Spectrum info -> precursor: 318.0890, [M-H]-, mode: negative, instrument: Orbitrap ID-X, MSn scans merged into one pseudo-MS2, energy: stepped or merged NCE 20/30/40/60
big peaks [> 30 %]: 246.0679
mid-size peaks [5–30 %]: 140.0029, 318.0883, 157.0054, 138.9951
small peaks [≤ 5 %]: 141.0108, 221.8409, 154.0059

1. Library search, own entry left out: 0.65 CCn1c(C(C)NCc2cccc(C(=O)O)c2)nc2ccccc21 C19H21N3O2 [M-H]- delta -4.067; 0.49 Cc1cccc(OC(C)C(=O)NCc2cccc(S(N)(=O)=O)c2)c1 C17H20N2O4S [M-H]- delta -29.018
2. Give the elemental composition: C17H18ClNO3
3. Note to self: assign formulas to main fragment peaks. 246.0679 C14H13ClNO-, 140.0029 C7H5ClO-, 138.9951 C7H4ClO-
4. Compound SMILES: CCOc1ccc(CNCc2ccc(C(=O)O)cc2)cc1Cl
